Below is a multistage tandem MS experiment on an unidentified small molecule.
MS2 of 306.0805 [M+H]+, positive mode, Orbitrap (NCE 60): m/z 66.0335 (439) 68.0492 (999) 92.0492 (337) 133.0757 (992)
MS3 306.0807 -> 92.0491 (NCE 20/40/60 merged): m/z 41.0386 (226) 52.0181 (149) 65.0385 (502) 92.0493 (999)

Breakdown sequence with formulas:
C15H14ClFN3O+ -(C9H8ClFN2O)-> C6H6N+
Elemental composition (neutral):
C15H13ClFN3O
Give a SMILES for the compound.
Cc1cc(C(=O)Nc2ccc(F)cc2Cl)nc(C2CC2)n1
Putative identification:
N-(2-chloro-4-fluorophenyl)-2-cyclopropyl-6-methylpyrimidine-4-carboxamide
